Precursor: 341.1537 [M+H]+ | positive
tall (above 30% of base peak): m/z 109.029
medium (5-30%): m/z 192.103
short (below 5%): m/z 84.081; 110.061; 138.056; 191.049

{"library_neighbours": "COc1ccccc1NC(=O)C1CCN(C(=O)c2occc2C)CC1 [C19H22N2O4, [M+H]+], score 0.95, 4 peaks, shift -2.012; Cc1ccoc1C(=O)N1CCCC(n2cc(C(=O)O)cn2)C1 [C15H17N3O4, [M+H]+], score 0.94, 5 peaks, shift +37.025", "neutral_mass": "340.1457", "formula": "C16H24N2O4S", "fragments": "192.103 C11H14NO2+, 109.029 C6H5O2+", "groups": "amide, sulfonamide, piperidine, furan", "smiles": "Cc1ccc(C(=O)N2CCCC(S(=O)(=O)NC3CCCC3)C2)o1", "name": "N-cyclopentyl-1-(5-methylfuran-2-carbonyl)piperidine-3-sulfonamide", "instrument": "Bruker timsTOF Pro 2", "collision_energy": "40 eV", "ccs": "178.8"}
